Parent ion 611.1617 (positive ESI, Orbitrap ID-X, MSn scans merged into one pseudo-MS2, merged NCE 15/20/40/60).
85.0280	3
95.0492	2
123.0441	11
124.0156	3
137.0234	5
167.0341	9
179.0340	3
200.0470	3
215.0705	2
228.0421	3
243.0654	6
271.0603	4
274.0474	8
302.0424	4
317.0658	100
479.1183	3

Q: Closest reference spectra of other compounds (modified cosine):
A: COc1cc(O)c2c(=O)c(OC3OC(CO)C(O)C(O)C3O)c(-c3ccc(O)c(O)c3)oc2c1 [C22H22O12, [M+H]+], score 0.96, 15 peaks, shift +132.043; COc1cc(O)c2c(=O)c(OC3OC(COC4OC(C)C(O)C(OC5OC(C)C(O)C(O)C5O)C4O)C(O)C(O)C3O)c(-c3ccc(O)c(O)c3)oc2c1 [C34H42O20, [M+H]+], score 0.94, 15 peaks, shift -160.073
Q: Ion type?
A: [M+H]+
Q: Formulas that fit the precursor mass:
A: C23H28F5N6O4PS (-1.0 ppm), C27H30O16 (+1.7 ppm), C19H33Cl2FN6O11 (-4.0 ppm), C22H34Cl2FN8O3PS (-4.8 ppm); 502 CHNOPSFCl formulas within 5 ppm
Q: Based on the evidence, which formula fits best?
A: C27H30O16
Q: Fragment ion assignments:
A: 479.1183 C22H23O12+, 317.0658 C16H13O7+, 302.0424 C15H10O7+, 274.0474 C14H10O6+, 271.0603 C15H11O5+, 243.0654 C14H11O4+, 167.0341 C8H7O4+, 137.0234 C7H5O3+
Q: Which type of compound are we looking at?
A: Flavonoid glycosides
Q: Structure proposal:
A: COc1cc(O)c2c(=O)c(OC3OC(CO)C(O)C(O)C3OC3OCC(O)C(O)C3O)c(-c3ccc(O)c(O)c3)oc2c1
